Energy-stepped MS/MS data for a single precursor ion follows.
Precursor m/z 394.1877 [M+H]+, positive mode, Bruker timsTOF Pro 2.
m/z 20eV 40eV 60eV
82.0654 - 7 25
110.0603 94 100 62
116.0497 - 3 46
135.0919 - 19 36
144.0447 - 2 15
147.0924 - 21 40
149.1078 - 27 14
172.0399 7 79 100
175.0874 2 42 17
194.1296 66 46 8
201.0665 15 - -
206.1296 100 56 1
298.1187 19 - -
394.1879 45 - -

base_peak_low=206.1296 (C11H16N3O+); base_peak_high=172.0399 (C10H6NO2+)
formula	C21H23N5O3
smiles	c1ccc2ccc(O)nc2c1C(=O)NCC1CC(=O)N(C)C1c1cnn(C)c1C
